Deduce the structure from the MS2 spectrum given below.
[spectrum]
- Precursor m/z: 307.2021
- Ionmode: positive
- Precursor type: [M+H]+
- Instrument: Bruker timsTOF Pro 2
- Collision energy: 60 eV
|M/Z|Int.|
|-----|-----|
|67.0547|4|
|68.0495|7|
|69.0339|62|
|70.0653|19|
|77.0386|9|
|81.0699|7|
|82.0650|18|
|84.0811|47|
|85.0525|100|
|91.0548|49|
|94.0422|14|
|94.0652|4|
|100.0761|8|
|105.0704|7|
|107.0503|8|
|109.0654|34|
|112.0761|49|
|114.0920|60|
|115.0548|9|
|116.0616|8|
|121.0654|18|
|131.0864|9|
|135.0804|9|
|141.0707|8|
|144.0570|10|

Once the [M+H]+ adduct is accounted for, M = 307.2021 - 1.0073 = 306.1948 Da.
The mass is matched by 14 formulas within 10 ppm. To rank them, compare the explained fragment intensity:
C17H26N2O3 +1.6 ppm, 97%
C10H23FN8O2 +6.6 ppm, 80%
C11H27N6O2P +4.9 ppm, 77%
Taking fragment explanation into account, C17H26N2O3 ranks highest (+1.6 ppm; RDBE 6).
My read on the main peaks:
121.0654 C8H9O+, loss of C9H18N2O2
114.0920 C6H12NO+, loss of C11H15NO2
112.0761 C6H10NO+, loss of C11H17NO2
109.0654 C7H9O+, loss of C10H18N2O2
91.0548 C7H7+, loss of C10H20N2O3
85.0525 C4H7NO+, loss of C13H20NO2
84.0811 C5H10N+, loss of C12H17NO3
70.0653 C4H8N+, loss of C13H19NO3
69.0339 C4H5O+, loss of C13H22N2O2
Confirmed: O(CCCC(=O)NCCN1CCOCC1)c1ccccc1C (C17H26N2O3).
